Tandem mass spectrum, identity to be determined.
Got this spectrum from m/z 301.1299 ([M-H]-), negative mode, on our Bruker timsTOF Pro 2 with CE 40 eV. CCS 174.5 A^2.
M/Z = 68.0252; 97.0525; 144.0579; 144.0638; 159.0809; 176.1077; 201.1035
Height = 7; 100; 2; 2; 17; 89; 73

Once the [M-H]- adduct is accounted for, M = 301.1299 + 1.0073 = 302.1372 Da.
33 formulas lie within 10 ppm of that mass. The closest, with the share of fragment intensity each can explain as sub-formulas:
C10H19ClN8O +0.5 ppm, 100%
C9H19N8O2P +1.1 ppm, 100%
C15H18N4O3 -2.4 ppm, 100%
C11H14N10O +6.5 ppm, 100%
Peak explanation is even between C15H18N4O3 and C11H14N10O. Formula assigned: C15H18N4O3 (-2.4 ppm, RDBE 9).
Interpretation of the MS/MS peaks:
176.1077 C11H14NO-, loss of C4H3N3O2
159.0809 C11H11O-, loss of C4H6N4O2
97.0525 C3H5N4-, loss of C12H12O3
68.0252 C2H2N3-, loss of C13H15NO3
Structure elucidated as O=C(CC(C)(C)c1ccccc1)Nc1ncn(CC(=O)O)n1; its formula is C15H18N4O3.
